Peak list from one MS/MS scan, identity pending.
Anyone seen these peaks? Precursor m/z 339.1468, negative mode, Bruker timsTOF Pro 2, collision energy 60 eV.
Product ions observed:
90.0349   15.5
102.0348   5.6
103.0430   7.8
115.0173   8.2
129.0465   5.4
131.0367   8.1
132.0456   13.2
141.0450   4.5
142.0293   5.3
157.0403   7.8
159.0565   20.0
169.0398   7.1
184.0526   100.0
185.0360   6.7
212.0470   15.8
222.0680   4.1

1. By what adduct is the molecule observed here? [M-H]-
2. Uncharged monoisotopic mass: 340.1535
3. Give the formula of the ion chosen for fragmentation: C18H19N4O3-
4. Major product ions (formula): 184.0526 C10H6N3O-, 159.0565 C9H7N2O-, 157.0403 C9H5N2O-
5. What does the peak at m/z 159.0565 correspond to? C9H7N2O-
6. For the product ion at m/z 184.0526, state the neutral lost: C8H13NO2
7. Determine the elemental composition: C18H20N4O3
8. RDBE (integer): 11
9. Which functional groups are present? amide, pyridine
10. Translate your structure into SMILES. Cc1noc(C)c1NC(=O)c1cc(C2CC2)nc2onc(C(C)C)c12
